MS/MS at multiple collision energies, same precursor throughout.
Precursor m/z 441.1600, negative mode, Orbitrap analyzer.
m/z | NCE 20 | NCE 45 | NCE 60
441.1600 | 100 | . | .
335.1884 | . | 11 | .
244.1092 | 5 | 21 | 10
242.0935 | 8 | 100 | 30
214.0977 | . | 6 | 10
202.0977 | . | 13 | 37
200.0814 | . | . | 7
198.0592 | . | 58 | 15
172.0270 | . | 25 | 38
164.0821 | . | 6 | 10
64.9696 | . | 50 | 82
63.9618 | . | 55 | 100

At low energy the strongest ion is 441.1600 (C22H25N4O4S-), but at high energy 63.9618 (O2S-) outgrows it.
1. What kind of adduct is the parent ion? [M-H]-
2. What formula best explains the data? C22H26N4O4S
3. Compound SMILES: n1cc(C(=O)N2CCCC2)c(-c2cc(S(=O)(=O)NCCCc3ccccc3)c(C)o2)[nH]1
4. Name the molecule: 2-METHYL-N-(3-PHENYLPROPYL)-5-[4-(PYRROLIDINE-1-CARBONYL)-1H-PYRAZOL-5-YL]FURAN-3-SULFONAMIDE
